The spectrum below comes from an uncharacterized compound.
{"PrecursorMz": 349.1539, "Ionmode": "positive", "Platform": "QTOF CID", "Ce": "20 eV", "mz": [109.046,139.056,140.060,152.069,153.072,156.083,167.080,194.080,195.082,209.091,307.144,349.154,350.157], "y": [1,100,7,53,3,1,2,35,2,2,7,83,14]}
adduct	[M+H]+
precursor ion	C16H21F4N2O2+
fragments	307.144 C14H19F4N2O+; 194.080 C8H11F3NO+; 152.069 C6H9F3N+
neutral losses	C2H2O (ketene) to 307.144
formula	C16H20F4N2O2
rdbe	6
groups	amide; methoxy; secondary amine; benzene ring; piperidine; trifluoromethyl; aryl fluoride
smiles	COc1cccc(CNC2CCC(C(F)(F)F)N(C(C)=O)C2)c1F
